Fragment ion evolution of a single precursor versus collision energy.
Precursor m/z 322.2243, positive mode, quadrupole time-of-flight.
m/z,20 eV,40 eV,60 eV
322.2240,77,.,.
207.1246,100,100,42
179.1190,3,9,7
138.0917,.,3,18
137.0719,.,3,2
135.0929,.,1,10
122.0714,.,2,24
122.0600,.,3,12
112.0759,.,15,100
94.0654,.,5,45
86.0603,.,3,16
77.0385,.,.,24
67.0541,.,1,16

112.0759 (C6H10NO+) becomes the base peak at high energy, while 207.1246 (C10H15N4O+) holds that role at low energy.
ADDUCT	[M+H]+
FORMULA	C16H27N5O2
SMILES	C(CN(C)C(=O)C1CCc2[nH]nnc2C1)N1CCOC(C)(C)C1
